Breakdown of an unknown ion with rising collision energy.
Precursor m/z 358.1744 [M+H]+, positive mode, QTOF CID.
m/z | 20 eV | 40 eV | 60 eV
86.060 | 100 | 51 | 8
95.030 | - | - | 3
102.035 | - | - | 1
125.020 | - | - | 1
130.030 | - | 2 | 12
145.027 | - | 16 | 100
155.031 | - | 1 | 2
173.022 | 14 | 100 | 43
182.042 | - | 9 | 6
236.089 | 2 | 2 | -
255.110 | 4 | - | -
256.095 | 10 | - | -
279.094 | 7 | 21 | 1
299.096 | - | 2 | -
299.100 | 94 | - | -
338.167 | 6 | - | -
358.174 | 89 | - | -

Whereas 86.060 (C4H8NO+) is the most intense fragment under gentle conditions, 145.027 (C7H4F3+) prevails under harsh ones.
{"fragments": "299.100 C14H14F3N2O2+, 279.094 C14H13F2N2O2+, 173.022 C8H4F3O+, 145.027 C7H4F3+, 86.060 C4H8NO+", "formula": "C17H22F3N3O2", "smiles": "CCN(C)C(=O)NC1CCN(C(=O)c2ccccc2C(F)(F)F)CC1"}
